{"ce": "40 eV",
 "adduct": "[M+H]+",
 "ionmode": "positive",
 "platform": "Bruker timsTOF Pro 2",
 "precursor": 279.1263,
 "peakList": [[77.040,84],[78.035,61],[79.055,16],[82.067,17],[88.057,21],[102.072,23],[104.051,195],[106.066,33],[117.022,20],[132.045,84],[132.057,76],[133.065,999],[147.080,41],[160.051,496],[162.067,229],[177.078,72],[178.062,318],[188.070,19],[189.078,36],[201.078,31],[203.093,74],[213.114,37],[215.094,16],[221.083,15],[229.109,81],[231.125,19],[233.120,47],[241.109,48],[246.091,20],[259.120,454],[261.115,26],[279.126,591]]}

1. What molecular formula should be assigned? C13H15FN4O2
2. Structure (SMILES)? Cn1nnc2ccc(C(=O)N3CC(F)CC3CO)cc21
